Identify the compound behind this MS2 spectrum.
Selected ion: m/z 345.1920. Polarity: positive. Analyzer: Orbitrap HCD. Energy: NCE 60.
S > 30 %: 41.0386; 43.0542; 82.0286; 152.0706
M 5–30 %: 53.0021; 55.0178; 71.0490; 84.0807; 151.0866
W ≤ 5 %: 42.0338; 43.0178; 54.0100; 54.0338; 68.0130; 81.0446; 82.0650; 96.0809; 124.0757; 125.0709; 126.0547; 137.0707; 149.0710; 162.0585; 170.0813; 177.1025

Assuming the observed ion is [M+H]+, M is 345.1920 - 1.0073 = 344.1847 Da.
5 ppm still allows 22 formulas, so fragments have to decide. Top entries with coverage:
C18H24N4O3 -0.3 ppm, 99%
C13H25ClN8O +2.1 ppm, 99%
C11H24N10OS -2.3 ppm, 99%
C12H25N8O2P +2.7 ppm, 99%
Fragment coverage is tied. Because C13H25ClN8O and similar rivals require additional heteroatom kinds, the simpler C18H24N4O3 is chosen (-0.3 ppm; RDBE 9).
Proposed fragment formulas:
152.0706 C8H10NO2+, loss of C10H15N3O
151.0866 C8H11N2O+, loss of C10H14N2O2
82.0286 C4H4NO+, loss of C14H21N3O2
43.0542 C3H7+, loss of C15H18N4O3
41.0386 C3H5+, loss of C15H20N4O3
Annotation: COc1ccnc(N2CCN(C(=O)c3c(C)noc3C(C)C)CC2)c1, C18H24N4O3
